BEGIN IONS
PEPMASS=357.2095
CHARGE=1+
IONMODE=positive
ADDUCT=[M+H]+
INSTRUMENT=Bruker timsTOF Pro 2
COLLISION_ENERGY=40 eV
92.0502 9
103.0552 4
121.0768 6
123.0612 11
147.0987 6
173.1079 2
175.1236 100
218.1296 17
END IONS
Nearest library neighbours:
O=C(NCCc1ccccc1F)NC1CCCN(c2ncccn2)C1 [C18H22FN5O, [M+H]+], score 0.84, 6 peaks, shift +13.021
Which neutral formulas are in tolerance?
C20H25FN4O (+2.8 ppm), C16H30F2O6 (+3.3 ppm), C20H28N4S (-3.5 ppm), C15H32O9 (-6.8 ppm), C15H28N6O2S (+7.8 ppm); 43 CHNOPSFCl formulas within 10 ppm
Formula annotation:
C20H25FN4O
Give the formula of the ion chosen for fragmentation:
C20H26FN4O+
Identify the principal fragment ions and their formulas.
218.1296 C12H16N3O+, 123.0612 C8H8F+
Detected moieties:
tertiary amine, urea, benzene ring, pyridine, piperidine, aryl fluoride
Compound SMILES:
CC(NC(=O)NC1CCN(Cc2ccncc2)CC1)c1ccccc1F
